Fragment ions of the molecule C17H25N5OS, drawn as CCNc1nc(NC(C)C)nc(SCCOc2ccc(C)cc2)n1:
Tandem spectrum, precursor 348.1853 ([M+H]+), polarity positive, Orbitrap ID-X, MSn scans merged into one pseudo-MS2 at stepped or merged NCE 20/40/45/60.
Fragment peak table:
m 5-30% at m/z 43.0291; 68.0242; 69.0446; 86.0057; 96.0554; 102.0118; 103.0323; 128.0275; 138.1024; 156.0588; 172.0650 [C5H10N5S+]; 213.1042 [C8H15N5S+]; 214.1121 [C8H16N5S+].
s above 30% of base peak at m/z 198.0806 [C7H12N5S+]; 240.1277 [C10H18N5S+]; 348.1849 [C17H26N5OS+].
